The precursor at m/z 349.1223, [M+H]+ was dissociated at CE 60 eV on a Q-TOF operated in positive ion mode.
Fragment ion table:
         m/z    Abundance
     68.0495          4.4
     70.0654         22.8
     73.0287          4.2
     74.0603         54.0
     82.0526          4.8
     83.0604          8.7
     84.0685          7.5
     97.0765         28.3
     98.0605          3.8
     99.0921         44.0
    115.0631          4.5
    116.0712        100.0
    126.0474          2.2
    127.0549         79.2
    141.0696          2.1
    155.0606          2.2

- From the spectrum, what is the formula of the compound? C17H20N2O4S
- What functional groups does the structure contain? carboxylic acid, tertiary amine, sulfonamide, benzene ring, piperazine
- Structure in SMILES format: O=C(O)CCN1CCN(S(=O)(=O)c2ccc3ccccc3c2)CC1
